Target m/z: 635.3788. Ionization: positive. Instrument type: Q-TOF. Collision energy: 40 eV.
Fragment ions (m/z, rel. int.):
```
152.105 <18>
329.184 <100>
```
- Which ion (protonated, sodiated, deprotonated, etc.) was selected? [2M+Na]+
- Monoisotopic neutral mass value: 306.1943
- Proposed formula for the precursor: C34H52N4NaO6+
- Chemical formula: C17H26N2O3
- RDB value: 6
- Best-matching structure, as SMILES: COc1ccc(CNC(=O)N2CCCC2C(C)(C)O)cc1C
